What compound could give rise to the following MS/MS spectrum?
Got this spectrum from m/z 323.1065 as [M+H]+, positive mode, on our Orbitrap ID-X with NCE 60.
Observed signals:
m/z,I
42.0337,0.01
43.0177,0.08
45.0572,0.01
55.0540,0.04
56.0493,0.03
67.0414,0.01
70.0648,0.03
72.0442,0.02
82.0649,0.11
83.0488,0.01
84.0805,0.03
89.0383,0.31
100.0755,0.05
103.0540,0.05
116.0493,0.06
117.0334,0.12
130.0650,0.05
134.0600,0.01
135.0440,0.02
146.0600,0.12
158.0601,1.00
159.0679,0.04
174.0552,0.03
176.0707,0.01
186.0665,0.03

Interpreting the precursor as [M+H]+ gives M = 323.1065 - 1.0073, i.e. 322.0992 Da.
38 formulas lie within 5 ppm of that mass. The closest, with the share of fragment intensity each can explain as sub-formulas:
C13H12F2N6O2 +0.8 ppm, 100%
C14H16FN4O2P -0.8 ppm, 100%
C15H16ClFN4O -1.4 ppm, 99%
C15H18N2O4S +1.5 ppm, 100%
C9H19N6O3PS +4.7 ppm, 100%
Both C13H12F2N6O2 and C15H18N2O4S rationalize the MS/MS pattern to the same extent, and the correct formula is C15H18N2O4S (+1.5 ppm, RDBE 8).
Reading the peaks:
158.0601 C10H8NO+, loss of C5H11NO3S
146.0600 C9H8NO+, loss of C6H11NO3S
116.0493 C8H6N+, loss of C7H13NO4S
82.0649 C5H8N+, loss of C10H11NO4S
43.0177 C2H3O+, loss of C13H16N2O3S
Proposed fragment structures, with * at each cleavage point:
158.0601 *c1ccc(-c2coc(C)n2)cc1
146.0600 *c1ccc(-c2coc(*)n2)cc1
82.0649 *CC1CCN(*)C1
The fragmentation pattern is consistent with c1cc(S(=O)(=O)N2CCC(CO)C2)ccc1-c1coc(C)n1, formula C15H18N2O4S.
